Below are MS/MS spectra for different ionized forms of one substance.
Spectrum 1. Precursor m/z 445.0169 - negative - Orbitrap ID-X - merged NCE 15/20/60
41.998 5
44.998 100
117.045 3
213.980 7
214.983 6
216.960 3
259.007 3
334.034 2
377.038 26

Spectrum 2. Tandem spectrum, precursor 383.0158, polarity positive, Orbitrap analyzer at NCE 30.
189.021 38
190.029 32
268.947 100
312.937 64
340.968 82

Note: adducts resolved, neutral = 400.0187 from 445.0169 as [M+HCOO]-; 400.0191 from 383.0158 as [M+H-H2O]+.
Q: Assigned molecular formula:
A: C16H18BrClN2O3
Q: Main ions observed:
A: from the [M+HCOO]- precursor, 214.983 C7H8BrN2O-, 44.998 CHO2-
Q: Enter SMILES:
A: CCOC(=O)c1nc(Br)n(C(C)C)c1C(O)c1ccc(Cl)cc1
